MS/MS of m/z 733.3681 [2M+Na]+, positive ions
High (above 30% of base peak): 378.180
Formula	C20H25N3O3
Fragments	378.180 C20H25N3NaO3+
Instrument	Bruker timsTOF Pro 2
Collision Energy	40 eV
Ccs	271.6
